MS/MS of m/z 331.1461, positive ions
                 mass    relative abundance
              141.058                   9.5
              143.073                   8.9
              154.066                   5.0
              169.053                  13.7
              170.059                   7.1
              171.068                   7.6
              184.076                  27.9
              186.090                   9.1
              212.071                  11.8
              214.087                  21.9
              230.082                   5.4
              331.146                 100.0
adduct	[M+H]+
candidate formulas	C13H22F4N2OS (-0.2 ppm), C18H19FN2O3 (+2.6 ppm), C18H22N2O2S (-4.2 ppm), C13H28ClO5P (+7.7 ppm); 61 CHNOPSFCl formulas within 10 ppm
formula	C18H19FN2O3
fragments	214.087 C13H12NO2+, 212.071 C13H10NO2+, 184.076 C12H10NO+, 171.068 C11H9NO+, 170.059 C11H8NO+, 169.053 C11H7NO+, 143.073 C10H9N+, 141.058 C10H7N+
smiles	C(=O)(c1cncc(-c2ccc(OC)cc2)c1)N1CC(F)CC1CO
instrument	Bruker timsTOF Pro 2
collision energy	20/40/60 eV combined
ccs	183.9
